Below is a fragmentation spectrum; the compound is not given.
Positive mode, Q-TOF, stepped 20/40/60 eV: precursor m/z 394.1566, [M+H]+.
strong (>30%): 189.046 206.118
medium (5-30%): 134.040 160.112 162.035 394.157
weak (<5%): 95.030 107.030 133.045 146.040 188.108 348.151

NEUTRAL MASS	393.1489
PRECURSOR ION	C22H21FN3O3+
NEUTRAL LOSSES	CH2O2 (formic acid (or H2O + CO)) to 348.151
FORMULA	C22H20FN3O3
RDBE	14
SMILES	c1ccccc1C1(C(=O)O)CCN(C(=O)c2c[nH]nc2-c2ccc(F)cc2)CC1
